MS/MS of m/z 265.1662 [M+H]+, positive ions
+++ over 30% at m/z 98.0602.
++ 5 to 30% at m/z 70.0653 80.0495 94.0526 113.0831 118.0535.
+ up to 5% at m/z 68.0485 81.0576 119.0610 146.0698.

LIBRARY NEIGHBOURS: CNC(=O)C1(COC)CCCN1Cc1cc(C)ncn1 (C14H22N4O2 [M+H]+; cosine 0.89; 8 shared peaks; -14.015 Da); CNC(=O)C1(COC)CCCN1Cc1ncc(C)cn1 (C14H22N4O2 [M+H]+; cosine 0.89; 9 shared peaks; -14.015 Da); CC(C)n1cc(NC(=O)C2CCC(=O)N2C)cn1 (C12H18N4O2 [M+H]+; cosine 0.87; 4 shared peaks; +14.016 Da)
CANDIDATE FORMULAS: C13H20N4O2 (+1.1 ppm), C13H28OS2 (+2.9 ppm), C11H25N2O3P (-5.1 ppm), C12H24O6 (+6.2 ppm); 7 CHNOPSFCl formulas within 10 ppm
FORMULA: C13H20N4O2
DIAGNOSTIC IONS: 70.0653 = pyrrolinium (proline/pyrrolidine immonium)
SMILES: CNC(=O)C1(COC)CCCN1Cc1ncccn1
NAME: 2-(methoxymethyl)-N-methyl-1-[(pyrimidin-2-yl)methyl]pyrrolidine-2-carboxamide
INSTRUMENT: Bruker timsTOF Pro 2
COLLISION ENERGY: 60 eV
CCS: 157.9
